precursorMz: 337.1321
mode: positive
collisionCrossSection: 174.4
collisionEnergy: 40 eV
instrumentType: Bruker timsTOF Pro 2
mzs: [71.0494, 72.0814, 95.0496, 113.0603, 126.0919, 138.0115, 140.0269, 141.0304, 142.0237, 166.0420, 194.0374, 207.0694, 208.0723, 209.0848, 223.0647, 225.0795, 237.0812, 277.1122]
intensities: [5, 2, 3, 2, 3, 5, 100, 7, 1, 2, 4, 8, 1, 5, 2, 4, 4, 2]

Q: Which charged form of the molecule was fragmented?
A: [M+H]+
Q: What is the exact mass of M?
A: 336.1241
Q: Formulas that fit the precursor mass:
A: C17H21ClN2O3 (+2.2 ppm), C9H19F3N4O6 (-2.5 ppm), C23H16N2O (-4.3 ppm), C12H21ClF4N2O2 (+6.1 ppm), C18H24O2S2 (+9.1 ppm); 66 CHNOPSFCl formulas within 10 ppm
Q: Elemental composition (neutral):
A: C17H21ClN2O3
Q: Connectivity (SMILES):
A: CN(CC1(CC(=O)O)CC1)C1CCN(c2ccccc2Cl)C1=O
